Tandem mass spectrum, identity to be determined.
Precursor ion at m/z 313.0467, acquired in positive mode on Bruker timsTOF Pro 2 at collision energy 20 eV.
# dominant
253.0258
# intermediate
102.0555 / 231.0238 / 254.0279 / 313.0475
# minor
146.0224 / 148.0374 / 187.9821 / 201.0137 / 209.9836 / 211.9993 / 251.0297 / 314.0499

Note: [M+H]+ assumed; M = 313.0467 - 1.0073 = 312.0394 Da.
Elemental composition C10H11F3N2O4S (+0.8 ppm, RDBE 5), picked from 90 formulas within 10 ppm.
Given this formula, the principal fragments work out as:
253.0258 C8H8F3N2O2S+, loss of acetic acid (C2H4O2)
211.9993 C6H5F3NO2S+, loss of C4H7NO2
102.0555 C4H8NO2+, loss of C6H4F3NO2S
Substructure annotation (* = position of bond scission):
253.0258 *CN(C)S(=O)(=O)c1cccnc1C(F)(F)F
211.9993 *S(=O)(=O)c1cccnc1C(F)(F)F
102.0555 *N(C)CCC(=O)O
Hence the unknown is C(CN(C)S(=O)(=O)c1cccnc1C(F)(F)F)C(=O)O, corresponding to C10H11F3N2O4S.
